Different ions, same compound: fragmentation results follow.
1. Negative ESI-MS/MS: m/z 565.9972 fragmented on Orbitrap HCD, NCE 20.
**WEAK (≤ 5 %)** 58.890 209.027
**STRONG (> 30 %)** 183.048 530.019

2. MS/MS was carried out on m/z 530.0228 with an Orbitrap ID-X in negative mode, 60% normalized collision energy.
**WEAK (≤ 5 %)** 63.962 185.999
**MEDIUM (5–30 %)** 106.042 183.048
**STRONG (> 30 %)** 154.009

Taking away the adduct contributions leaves 531.0278 from 565.9972 as [M+Cl]-; 531.0301 from 530.0228 as [M-H]-.
Question: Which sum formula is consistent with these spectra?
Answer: C23H18Cl2F3NO4S
Question: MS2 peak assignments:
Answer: from the [M+Cl]- precursor, 530.019 C23H17Cl2F3NO4S-; 209.027 C10H9O3S-; 183.048 C9H11O2S-
Question: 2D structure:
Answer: c1(S(=O)(=O)CC)ccc(CC(=O)Nc2cc(Cl)c(-c3ccccc3OC(F)(F)F)c(Cl)c2)cc1
